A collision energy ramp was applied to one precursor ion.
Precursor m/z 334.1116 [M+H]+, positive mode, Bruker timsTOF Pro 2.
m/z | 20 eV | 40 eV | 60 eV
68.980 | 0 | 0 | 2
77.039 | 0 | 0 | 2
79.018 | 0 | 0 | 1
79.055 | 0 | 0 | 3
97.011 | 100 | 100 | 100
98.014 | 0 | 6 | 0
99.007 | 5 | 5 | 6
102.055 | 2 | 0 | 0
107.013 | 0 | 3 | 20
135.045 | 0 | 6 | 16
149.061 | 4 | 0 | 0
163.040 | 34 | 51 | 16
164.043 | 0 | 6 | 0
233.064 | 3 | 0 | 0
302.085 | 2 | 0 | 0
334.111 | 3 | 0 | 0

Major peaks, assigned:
163.040 C9H7O3+, 135.045 C8H7O2+, 107.013 C6H3O2+, 97.011 C5H5S+
What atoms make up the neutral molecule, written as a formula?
C17H19NO4S
Give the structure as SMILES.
c12cc(C(=O)N(CCOC)Cc3cccs3)ccc1OCCO2
State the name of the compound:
N-(2-methoxyethyl)-N-[(thiophen-2-yl)methyl]-2,3-dihydro-1,4-benzodioxine-6-carboxamide
